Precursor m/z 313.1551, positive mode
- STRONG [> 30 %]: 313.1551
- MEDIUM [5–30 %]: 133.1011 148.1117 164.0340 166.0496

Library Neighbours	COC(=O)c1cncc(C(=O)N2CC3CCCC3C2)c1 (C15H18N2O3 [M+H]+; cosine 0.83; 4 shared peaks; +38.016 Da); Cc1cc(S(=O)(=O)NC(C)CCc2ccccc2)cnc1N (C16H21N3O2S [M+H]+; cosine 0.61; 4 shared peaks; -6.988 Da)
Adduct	[M+H]+
Candidate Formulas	C11H20N8OS (-0.8 ppm), C18H20N2O3 (+1.4 ppm), C13H21ClN6O (+4.1 ppm); 19 CHNOPSFCl formulas within 5 ppm
Formula	C18H20N2O3
Precursor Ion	C18H21N2O3+
Groups	carboxylic acid; amide; benzene ring; pyridine
Smiles	Cc1ncc(C(=O)O)cc1C(=O)NCc1ccc(C(C)C)cc1
Instrument	Orbitrap ID-X
Collision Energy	NCE 20
